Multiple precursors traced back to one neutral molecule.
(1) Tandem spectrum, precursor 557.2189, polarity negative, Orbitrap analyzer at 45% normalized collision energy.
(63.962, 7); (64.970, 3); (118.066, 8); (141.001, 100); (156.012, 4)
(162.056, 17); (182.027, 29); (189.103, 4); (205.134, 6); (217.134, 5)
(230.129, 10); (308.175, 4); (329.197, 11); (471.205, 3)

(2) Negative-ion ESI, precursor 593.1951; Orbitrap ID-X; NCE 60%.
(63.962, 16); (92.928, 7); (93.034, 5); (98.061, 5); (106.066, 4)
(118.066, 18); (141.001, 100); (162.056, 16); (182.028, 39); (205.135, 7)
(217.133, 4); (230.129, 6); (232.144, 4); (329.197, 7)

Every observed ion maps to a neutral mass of 558.2262 from 557.2189 as [M-H]-, 558.2257 from 593.1951 as [M+Cl]-.
Formula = C26H34N6O6S
Fragments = from the [M+Cl]- precursor, 205.135 C12H17N2O-; 162.056 C9H8NO2-; 141.001 C6H5O2S-; 118.066 C8H8N-; 63.962 O2S-
Smiles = NC(N)=NCCCCC(=O)Nc1ccc(CC(NC(=O)C2CCCN2S(=O)(=O)c2ccccc2)C(=O)O)cc1
